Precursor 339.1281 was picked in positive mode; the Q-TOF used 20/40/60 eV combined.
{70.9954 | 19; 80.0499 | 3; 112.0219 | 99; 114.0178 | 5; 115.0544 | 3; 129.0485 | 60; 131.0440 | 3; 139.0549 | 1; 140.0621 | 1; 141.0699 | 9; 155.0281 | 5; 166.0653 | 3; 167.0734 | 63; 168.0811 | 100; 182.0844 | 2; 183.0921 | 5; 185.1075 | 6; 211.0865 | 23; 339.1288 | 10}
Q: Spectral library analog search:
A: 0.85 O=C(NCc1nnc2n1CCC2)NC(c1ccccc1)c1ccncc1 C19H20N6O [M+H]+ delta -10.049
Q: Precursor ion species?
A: [M+H]+
Q: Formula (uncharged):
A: C18H18N4OS
Q: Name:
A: 3-[(2-methyl-1,3-thiazol-4-yl)methyl]-1-[phenyl(pyridin-4-yl)methyl]urea
Q: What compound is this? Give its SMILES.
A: Cc1nc(CNC(=O)NC(c2ccccc2)c2ccncc2)cs1
